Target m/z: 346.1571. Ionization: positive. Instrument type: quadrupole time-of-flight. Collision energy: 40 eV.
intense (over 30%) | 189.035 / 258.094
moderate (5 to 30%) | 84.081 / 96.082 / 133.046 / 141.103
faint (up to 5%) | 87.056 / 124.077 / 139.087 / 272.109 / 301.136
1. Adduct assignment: [M+H]+
2. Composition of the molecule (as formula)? C18H20FN3O3
3. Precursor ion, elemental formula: C18H21FN3O3+
4. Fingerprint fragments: 84.081 = tetrahydropyridinium (piperidine type)
5. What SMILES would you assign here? C1CN(CC(N)=O)CCC1NC(=O)c1ccc(-c2ccc(F)cc2)o1
